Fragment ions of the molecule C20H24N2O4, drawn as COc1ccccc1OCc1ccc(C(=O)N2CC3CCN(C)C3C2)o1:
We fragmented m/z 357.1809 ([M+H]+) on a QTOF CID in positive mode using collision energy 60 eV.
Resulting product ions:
<pre>
80.025(185)
80.049(82)
81.033(98)
81.057(143)
82.065(277)
94.065(258)
95.049(113)
95.073(119)
96.081(1000)
108.021(213)
108.081(132)
110.097(684)
125.107(110)
132.081(173)
160.052(89)
160.076(254)
</pre>
Ion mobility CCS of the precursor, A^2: 179.5
